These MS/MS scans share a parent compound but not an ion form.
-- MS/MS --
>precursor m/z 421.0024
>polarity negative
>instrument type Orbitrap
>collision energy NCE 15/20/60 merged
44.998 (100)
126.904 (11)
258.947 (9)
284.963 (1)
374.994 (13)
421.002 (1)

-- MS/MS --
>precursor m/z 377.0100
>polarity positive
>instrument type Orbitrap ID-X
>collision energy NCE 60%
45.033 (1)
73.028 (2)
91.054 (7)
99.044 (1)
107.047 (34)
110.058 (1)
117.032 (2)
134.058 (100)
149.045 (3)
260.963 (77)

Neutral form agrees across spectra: 376.0042 from 421.0024 as [M+HCOO]-; 376.0027 from 377.0100 as [M+H]+.
Question: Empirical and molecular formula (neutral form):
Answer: C11H13IN4O3
Question: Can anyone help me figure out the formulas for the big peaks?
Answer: from the [M+H]+ precursor, 260.963 C6H6IN4+; 134.058 C6H6N4+
Question: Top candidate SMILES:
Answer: Nc1ncnc2c1c(I)cn2C1CC(O)C(CO)O1
